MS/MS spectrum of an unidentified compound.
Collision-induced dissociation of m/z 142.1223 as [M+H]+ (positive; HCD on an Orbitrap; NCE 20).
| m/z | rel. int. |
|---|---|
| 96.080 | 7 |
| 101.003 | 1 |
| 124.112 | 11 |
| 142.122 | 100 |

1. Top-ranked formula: C8H15NO
2. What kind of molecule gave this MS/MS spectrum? Tropane alkaloids
3. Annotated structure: CN1C2CCC1CC(O)C2
4. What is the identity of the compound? Tropine
